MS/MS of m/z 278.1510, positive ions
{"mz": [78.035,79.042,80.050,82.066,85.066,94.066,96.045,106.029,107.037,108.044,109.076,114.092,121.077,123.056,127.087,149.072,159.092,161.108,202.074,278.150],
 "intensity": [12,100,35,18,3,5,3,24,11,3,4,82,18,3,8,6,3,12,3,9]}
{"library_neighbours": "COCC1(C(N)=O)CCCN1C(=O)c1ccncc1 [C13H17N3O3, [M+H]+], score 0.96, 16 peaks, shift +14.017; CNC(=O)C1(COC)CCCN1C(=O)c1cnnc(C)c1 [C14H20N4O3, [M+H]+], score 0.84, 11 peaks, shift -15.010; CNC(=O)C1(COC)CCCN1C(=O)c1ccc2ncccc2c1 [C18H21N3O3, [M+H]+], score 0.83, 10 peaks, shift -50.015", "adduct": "[M+H]+", "neutral_mass": "277.1426", "candidate_formulas": "C14H19N3O3 (+3.9 ppm), C12H21F2N3S (+4.7 ppm), C9H19F4N3O2 (+8.6 ppm); 12 CHNOPSFCl formulas within 10 ppm", "formula": "C14H19N3O3", "precursor_ion": "C14H20N3O3+", "fragments": "161.108 C10H13N2+; 121.077 C7H9N2+; 114.092 C6H12NO+; 106.029 C6H4NO+; 82.066 C5H8N+; 80.050 C5H6N+; 79.042 C5H5N+; 78.035 C5H4N+", "rdbe": "7", "smiles": "CNC(=O)C1(COC)CCCN1C(=O)c1ccncc1", "instrument": "Bruker timsTOF Pro 2", "collision_energy": "40 eV", "ccs": "169.6"}
